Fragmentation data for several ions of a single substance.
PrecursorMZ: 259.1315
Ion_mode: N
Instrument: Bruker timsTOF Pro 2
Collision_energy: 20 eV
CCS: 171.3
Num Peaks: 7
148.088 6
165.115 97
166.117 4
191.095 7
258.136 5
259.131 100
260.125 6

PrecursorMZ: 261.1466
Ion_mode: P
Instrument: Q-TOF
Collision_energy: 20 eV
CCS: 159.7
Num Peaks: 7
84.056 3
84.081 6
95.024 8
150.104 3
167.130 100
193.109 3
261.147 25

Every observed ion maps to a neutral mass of 260.1388 from 259.1315 as [M-H]-; 260.1393 from 261.1466 as [M+H]+.
{"formula": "C12H16N6O", "fragments": "from the [M-H]- precursor, 191.095 C9H11N4O-; 165.115 C8H13N4-; 148.088 C8H10N3-", "name": "2-(5-methyl-1H-1,2,4-triazol-3-yl)-1-(1H-pyrazole-4-carbonyl)piperidine", "smiles": "c1[nH]ncc1C(=O)N1CCCCC1c1n[nH]c(C)n1"}
